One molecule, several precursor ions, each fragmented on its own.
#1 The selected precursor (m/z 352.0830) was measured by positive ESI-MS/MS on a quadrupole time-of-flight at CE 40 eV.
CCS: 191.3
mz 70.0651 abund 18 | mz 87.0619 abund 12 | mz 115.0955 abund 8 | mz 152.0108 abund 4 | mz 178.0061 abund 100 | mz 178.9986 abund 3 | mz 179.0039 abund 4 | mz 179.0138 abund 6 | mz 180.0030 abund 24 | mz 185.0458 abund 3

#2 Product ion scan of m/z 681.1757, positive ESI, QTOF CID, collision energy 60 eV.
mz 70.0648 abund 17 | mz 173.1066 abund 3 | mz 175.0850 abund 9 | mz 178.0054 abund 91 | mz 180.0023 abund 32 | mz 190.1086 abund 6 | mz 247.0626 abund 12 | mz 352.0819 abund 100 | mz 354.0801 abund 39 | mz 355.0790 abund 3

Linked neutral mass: 329.0938 from 352.0830 as [M+Na]+; 329.0932 from 681.1757 as [2M+Na]+
Q: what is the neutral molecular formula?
C17H16ClN3O2
For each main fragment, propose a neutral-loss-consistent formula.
from the [M+Na]+ precursor, 178.0061 C9H5ClNO+; 70.0651 C4H8N+
Predicted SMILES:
Cc1cc(C2CCCN2C(=O)c2cc3cc(Cl)ccc3[nH]2)no1
Proposed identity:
5-chloro-2-[2-(5-methyl-1,2-oxazol-3-yl)pyrrolidine-1-carbonyl]-1H-indole
